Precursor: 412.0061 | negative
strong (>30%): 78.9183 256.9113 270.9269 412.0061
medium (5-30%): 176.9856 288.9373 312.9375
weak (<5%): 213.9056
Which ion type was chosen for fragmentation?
[M-H]-
Formula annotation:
C16H17BrClN3O3
Class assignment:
Organoheterocyclic compounds > Diazanaphthalenes > Benzodiazines
Natural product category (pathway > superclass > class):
Alkaloids / Anthranilic acid alkaloids
Predicted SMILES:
O=C(CC1NCCCC1O)Cn1cnc2cc(Br)c(Cl)cc2c1=O
Q: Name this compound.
Halofuginone
Source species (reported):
Hydrangea febrifuga
MS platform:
Orbitrap ID-X
Collision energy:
NCE 20/30/60 merged
